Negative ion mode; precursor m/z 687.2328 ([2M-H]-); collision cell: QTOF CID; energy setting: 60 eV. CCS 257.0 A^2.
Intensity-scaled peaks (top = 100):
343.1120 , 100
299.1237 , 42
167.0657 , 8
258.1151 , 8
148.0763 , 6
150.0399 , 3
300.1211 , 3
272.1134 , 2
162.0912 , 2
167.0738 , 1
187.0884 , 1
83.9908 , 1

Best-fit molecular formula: C18H20N2O3S
Present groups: carboxylic acid; amide; benzene ring; thiazole
Structure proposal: O=C(CCc1ccc(C(=O)O)cc1)NC1(c2nccs2)CCCC1
